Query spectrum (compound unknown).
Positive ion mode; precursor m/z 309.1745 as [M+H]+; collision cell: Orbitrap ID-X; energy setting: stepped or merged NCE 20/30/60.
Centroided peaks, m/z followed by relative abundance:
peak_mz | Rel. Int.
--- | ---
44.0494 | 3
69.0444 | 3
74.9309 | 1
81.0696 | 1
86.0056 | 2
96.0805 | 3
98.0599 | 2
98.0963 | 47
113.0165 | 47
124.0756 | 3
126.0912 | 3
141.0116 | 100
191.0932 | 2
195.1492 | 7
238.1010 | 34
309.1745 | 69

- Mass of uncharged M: 308.1671
- Precursor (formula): C15H25N4OS+
- Base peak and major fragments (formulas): 238.1010 C11H16N3OS+; 195.1492 C11H19N2O+; 141.0116 C5H5N2OS+; 113.0165 C4H5N2S+; 98.0963 C6H12N+
- m/z 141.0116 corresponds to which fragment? C5H5N2OS+
- Neutral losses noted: C4H9N (pyrrolidine) to 238.1010
- Neutral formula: C15H24N4OS
- Sum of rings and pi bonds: 6
- Anyone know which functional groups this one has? amide; tertiary amine; aniline nitrogen; pyrrolidine; thiazole
- Structure, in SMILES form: CNc1ncc(C(=O)N2CCCC(N3CCCC3)CC2)s1
